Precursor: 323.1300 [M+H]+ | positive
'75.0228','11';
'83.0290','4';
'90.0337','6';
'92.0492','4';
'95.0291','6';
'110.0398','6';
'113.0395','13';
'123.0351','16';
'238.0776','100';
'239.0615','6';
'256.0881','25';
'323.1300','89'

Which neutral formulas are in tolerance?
C8H13F3N10O (+0.4 ppm), C18H15FN4O (-0.8 ppm), C10H17ClF2N8 (-1.7 ppm), C13H15F5N4 (+3.2 ppm); 27 CHNOPSFCl formulas within 5 ppm
Which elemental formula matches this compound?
C18H15FN4O
Assign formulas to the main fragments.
238.0776 C14H9FN3+, 110.0398 C6H5FN+, 95.0291 C6H4F+, 90.0337 C6H4N+, 75.0228 C6H3+
Report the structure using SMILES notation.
O=C(NC1CC1)c1nc(Nc2ccc(F)cc2)c2ccccc2n1
Name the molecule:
N-cyclopropyl-4-[(4-fluorophenyl)amino]quinazoline-2-carboxamide
Instrument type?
Orbitrap ID-X, MSn scans merged into one pseudo-MS2
Which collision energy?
merged NCE 20/40/45/60
